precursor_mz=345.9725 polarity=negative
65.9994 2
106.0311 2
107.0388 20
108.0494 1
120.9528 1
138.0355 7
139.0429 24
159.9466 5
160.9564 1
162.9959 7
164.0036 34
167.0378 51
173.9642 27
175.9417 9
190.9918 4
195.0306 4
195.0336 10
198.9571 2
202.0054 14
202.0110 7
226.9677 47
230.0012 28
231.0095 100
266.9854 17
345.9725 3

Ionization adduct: [M-H]-. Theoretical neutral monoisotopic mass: 346.9786. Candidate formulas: C13H11Cl2NO4S (+3.4 ppm), C9HClF3N7O3 (+4.7 ppm), C9H7ClFN7OS2 (-8.2 ppm); 101 CHNOPSFCl formulas within 10 ppm. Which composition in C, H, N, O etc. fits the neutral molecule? C13H11Cl2NO4S. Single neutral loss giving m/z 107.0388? C7H5Cl2O3S. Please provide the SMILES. COc1c(S(=O)(=O)Nc2cccc(O)c2)ccc(Cl)c1Cl. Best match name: 3,4-dichloro-N-(3-hydroxyphenyl)-2-methoxybenzene-1-sulfonamide. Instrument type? Bruker timsTOF Pro 2. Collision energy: 40 eV. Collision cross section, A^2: 172.7.
